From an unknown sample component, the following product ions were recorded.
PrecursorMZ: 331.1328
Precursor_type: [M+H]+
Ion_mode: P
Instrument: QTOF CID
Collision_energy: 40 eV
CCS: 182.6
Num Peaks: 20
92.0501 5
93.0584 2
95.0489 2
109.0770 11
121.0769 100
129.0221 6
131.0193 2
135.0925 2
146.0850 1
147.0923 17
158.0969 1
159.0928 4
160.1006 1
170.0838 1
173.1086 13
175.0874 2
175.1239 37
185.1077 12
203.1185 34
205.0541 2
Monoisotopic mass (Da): 330.1247. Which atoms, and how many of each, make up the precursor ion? C17H20ClN4O+. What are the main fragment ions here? 203.1185 C12H15N2O+; 185.1077 C12H13N2+; 147.0923 C9H11N2+; 121.0769 C7H9N2+; 109.0770 C6H9N2+. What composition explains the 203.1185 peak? C12H15N2O+. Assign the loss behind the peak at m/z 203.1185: C5H5ClN2. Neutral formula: C17H19ClN4O. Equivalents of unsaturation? 10. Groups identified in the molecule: amide, aniline nitrogen, pyridine, piperidine, aryl chloride. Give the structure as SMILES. Cc1ccnc(N2CCC(C(=O)Nc3ccc(Cl)cn3)CC2)c1.
